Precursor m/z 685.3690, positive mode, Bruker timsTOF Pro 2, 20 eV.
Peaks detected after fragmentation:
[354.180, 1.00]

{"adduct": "[2M+Na]+", "formula": "C18H25N3O3", "fragments": "354.180 C18H25N3NaO3+"}
